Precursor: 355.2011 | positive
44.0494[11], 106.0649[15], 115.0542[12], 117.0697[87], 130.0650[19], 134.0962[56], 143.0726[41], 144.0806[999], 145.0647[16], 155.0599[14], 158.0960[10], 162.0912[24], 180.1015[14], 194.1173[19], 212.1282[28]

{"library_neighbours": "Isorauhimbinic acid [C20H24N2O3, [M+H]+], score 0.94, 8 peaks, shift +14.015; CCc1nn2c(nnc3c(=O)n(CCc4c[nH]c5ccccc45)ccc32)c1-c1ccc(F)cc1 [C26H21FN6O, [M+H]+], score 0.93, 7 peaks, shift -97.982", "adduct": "[M+H]+", "formula": "C21H26N2O3", "fragments": "144.0806 C10H10N+; 143.0726 C10H9N+; 134.0962 C9H12N+; 117.0697 C9H9+", "class": "Yohimbine alkaloids", "np_class": "Alkaloids; Tryptophan alkaloids; Yohimbine-like alkaloids", "name": ".beta.-Yohimbine", "smiles": "COC(=O)C1C(O)CCC2CN3CCc4c([nH]c5ccccc45)C3CC21", "main_family": "Apocynaceae", "instrument": "Orbitrap ID-X", "collision_energy": "NCE 60"}
